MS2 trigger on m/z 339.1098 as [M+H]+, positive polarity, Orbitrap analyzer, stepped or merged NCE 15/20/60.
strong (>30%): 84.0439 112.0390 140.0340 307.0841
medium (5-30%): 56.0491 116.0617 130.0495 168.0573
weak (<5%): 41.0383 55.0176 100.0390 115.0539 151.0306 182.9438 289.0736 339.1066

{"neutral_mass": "338.1033", "fragments": "307.0841 C15H16ClN2O3+; 289.0736 C15H14ClN2O2+; 168.0573 C9H11ClN+; 140.0340 C6H6NO3+; 116.0617 C9H8+; 112.0390 C5H6NO2+; 84.0439 C4H6NO+; 56.0491 C3H6N+", "neutral_losses": "CH4O (methanol) to 307.0841", "formula": "C16H19ClN2O4", "groups": "amide, imide, methoxy, benzene ring, aryl chloride", "smiles": "COC(C)(CNC(=O)CN1C(=O)CCC1=O)c1cccc(Cl)c1"}
